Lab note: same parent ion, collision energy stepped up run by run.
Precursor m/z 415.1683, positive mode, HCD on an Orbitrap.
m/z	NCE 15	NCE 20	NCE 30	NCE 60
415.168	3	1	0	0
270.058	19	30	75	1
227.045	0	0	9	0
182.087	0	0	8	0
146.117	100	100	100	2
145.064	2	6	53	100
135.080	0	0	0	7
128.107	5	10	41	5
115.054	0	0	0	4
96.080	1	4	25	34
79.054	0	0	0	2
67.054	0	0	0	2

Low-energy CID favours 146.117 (C7H16NO2+), whereas high-energy CID favours 145.064 (C10H9O+).
- The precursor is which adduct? [M+H]+
- Identify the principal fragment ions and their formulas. 270.058 C15H12NO2S+; 146.117 C7H16NO2+; 145.064 C10H9O+; 128.107 C7H14NO+; 96.080 C6H10N+
- State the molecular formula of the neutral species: C22H26N2O4S
- Candidate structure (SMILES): COCC1(O)CCN(C(=O)c2ccsc2NC(=O)c2ccc3c(c2)CCC3)CC1
